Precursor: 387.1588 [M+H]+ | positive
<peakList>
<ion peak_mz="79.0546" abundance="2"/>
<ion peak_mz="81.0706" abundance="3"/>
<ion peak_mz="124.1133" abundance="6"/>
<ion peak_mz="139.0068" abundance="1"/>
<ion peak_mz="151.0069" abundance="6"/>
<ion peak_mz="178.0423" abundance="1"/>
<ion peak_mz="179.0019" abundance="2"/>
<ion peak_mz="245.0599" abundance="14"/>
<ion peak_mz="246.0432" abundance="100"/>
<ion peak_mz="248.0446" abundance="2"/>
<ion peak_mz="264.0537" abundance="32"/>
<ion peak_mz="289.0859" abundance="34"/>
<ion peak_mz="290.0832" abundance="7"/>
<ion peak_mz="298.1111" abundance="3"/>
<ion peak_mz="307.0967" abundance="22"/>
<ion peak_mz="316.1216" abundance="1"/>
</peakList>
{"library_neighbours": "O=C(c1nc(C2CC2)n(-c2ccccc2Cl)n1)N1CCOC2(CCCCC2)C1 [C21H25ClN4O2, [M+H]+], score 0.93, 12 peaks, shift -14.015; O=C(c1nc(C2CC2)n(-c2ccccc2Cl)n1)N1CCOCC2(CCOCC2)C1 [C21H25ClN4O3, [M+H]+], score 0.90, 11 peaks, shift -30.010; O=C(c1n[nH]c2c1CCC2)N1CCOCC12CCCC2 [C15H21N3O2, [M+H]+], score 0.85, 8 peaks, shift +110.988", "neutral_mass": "386.1510", "candidate_formulas": "C20H23ClN4O2 (+1.5 ppm), C19H27ClO6 (+4.9 ppm), C16H29Cl2FN2O3 (-6.2 ppm), C11H24F2N8OS2 (+8.5 ppm); 111 CHNOPSFCl formulas within 10 ppm", "formula": "C20H23ClN4O2", "smiles": "O=C(c1nc(C2CC2)n(-c2ccccc2Cl)n1)N1CCOC2(CCCC2)C1", "name": "9-[1-(2-chlorophenyl)-5-cyclopropyl-1H-1,2,4-triazole-3-carbonyl]-6-oxa-9-azaspiro[4.5]decane", "instrument": "Bruker timsTOF Pro 2", "collision_energy": "40 eV", "ccs": "190.8"}
